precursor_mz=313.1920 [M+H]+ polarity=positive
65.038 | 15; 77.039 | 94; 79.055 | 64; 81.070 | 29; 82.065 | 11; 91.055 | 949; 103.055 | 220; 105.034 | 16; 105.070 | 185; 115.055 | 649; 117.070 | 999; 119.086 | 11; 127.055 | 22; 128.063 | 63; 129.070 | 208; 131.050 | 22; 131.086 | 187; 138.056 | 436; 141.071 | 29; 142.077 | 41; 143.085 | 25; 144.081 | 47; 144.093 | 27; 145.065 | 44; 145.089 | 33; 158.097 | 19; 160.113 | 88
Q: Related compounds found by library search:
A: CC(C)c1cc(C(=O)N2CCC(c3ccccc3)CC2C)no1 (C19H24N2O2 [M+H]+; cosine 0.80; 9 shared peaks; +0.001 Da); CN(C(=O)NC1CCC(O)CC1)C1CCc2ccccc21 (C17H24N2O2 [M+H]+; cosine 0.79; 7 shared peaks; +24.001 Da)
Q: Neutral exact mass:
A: 312.1838
Q: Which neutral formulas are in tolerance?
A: C14H27F3N2S (+0.1 ppm), C16H25FN2O3 (-0.6 ppm), C9H25FN8OS (-2.8 ppm), C19H24N2O2 (+3.0 ppm), C12H21FN8O (+8.0 ppm); 26 CHNOPSFCl formulas within 10 ppm
Q: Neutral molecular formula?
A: C19H24N2O2
Q: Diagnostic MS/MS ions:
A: 77.039 = phenyl
Q: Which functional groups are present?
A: amide; benzene ring; piperidine
Q: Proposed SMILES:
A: CC(C)c1cc(C(=O)N2CCC(C)(c3ccccc3)CC2)no1
Q: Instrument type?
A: Bruker timsTOF Pro 2
Q: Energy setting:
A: 60 eV
Q: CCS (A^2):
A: 180.1
